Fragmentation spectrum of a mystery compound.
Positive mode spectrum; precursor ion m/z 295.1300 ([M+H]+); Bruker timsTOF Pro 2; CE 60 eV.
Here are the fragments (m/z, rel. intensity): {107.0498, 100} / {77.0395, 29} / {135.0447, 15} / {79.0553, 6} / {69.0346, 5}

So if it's [M+H]+, the molecule itself is 295.1300 - 1.0073 = 294.1227 Da.
Of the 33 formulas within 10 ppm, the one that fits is C14H18N2O5 (+3.9 ppm, RDBE 7).
Explained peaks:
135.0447 C8H7O2+, loss of C6H12N2O3
107.0498 C7H7O+, loss of C7H12N2O4
79.0553 C6H7+, loss of C8H12N2O5
77.0395 C6H5+, loss of C8H14N2O5; phenyl
69.0346 C4H5O+, loss of C10H14N2O4
Taken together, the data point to COC1COCC1NC(=O)NCc1ccc(C(=O)O)cc1 (C14H18N2O5).
